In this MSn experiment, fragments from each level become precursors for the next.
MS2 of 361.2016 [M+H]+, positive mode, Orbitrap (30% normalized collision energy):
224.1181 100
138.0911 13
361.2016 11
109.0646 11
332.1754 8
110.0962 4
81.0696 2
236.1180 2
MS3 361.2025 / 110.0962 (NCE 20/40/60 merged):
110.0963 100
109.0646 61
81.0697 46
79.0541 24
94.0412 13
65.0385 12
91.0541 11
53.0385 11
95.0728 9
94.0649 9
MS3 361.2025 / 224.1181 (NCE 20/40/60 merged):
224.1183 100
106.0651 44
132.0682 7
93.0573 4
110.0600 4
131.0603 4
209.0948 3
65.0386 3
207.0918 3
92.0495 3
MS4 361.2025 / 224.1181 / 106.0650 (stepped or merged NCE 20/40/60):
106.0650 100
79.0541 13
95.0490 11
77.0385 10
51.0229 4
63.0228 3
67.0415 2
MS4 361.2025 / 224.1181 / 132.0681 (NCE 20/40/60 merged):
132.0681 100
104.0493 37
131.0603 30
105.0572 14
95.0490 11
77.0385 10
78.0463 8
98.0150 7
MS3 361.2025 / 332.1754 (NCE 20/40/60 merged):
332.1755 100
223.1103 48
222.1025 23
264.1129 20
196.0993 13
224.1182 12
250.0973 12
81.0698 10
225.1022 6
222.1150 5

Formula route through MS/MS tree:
C22H25N4O+, minus C15H13N3O gives C7H12N+
C22H25N4O+, minus C8H11NO gives C14H14N3+, minus C7H6N2 gives C7H8N+
C22H25N4O+, minus C8H11NO gives C14H14N3+, minus C6H6N gives C8H8N2+
C22H25N4O+, minus CH3N gives C21H22N3O+
Assigned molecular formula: C22H24N4O. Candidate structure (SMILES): Cc1cccn2cc(-c3ccc(NC(=O)C4CC45CCNCC5)cc3)nc12.
